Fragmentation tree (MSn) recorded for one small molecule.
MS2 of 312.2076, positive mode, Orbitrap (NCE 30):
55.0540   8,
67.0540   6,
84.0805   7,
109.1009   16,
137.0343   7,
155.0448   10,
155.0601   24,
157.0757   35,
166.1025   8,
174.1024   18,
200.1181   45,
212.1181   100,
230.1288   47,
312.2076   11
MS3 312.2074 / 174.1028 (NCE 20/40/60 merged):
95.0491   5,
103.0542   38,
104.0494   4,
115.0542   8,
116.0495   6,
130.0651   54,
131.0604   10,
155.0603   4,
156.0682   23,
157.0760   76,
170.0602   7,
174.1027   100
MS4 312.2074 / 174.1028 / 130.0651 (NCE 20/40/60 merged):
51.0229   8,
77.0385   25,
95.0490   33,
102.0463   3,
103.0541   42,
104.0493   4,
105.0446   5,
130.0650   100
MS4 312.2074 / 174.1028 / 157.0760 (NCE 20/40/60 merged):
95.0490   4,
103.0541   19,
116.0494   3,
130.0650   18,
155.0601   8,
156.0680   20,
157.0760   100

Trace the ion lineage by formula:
C19H26N3O+, minus C9H14O gives C10H12N3+, minus CH4N2 gives C9H8N+
C19H26N3O+, minus C9H14O gives C10H12N3+, minus H3N gives C10H9N2+
ADDUCT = [M+H]+
FORMULA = C19H25N3O
SMILES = c1ccc(-n2ccnc2)c(CNC2CCOC3(CCCC3)C2)c1
